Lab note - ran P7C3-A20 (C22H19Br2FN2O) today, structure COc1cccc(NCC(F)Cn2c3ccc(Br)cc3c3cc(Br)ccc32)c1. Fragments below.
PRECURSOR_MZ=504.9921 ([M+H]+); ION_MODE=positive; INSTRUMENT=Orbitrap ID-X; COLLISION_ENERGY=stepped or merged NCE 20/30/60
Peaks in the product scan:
204.081=100.0
136.075=58.7
284.007=53.7
205.088=37.0
162.091=30.2
244.984=24.9
182.098=15.8
256.984=12.4
335.902=10.0
303.006=9.7
161.083=7.5
281.992=6.0
426.075=5.5
504.993=5.4
108.056=4.5
130.065=4.3
147.068=4.1
257.992=4.0
206.097=3.4
160.075=3.4
